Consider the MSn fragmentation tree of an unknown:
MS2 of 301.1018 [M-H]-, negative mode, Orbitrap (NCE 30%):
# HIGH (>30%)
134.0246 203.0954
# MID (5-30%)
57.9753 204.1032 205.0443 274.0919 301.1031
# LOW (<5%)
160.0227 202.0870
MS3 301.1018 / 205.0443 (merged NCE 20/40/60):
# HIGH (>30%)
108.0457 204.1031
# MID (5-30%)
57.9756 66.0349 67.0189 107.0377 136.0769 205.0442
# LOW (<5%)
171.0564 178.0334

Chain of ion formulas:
C16H17N2O2S-, minus C6H8O gives C10H9N2OS-
{"formula": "C16H18N2O2S", "smiles": "c1nc(COc2cccc(NC(=O)C3CCCC3)c2)cs1"}
